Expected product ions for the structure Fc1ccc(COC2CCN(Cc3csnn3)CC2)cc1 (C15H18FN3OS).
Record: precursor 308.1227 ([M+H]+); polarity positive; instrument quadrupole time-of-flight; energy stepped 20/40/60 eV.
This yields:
FAINT (<5%): m/z 84.0817 [C5H10N+] 114.0920 [C6H12NO+] 154.0691 170.0641 171.0717 280.1172
MODERATE (5-30%): m/z 70.9960 83.0300 182.0754 198.0702 [C8H12N3OS+]
INTENSE (>30%): m/z 109.0454 [C7H6F+] 308.1234 [C15H19FN3OS+]
CCS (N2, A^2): 174.4
